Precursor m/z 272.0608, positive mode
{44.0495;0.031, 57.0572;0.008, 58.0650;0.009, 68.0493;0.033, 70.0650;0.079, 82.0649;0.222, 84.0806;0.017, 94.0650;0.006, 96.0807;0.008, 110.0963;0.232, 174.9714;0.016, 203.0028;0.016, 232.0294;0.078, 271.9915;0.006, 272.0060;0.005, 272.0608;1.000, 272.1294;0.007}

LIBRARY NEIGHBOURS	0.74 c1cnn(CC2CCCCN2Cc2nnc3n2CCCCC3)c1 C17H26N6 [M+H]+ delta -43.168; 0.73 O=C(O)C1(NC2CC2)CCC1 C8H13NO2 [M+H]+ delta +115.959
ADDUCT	[M+H]+
FORMULA	C13H15Cl2NO
CLASS	Halobenzenes
GROUPS	tertiary amine, benzene ring, aryl chloride, alkyne
NAME	Clorgiline
SMILES	C(#C)CN(C)CCCOc1ccc(Cl)cc1Cl
INSTRUMENT	Orbitrap ID-X
COLLISION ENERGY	20% (normalized)
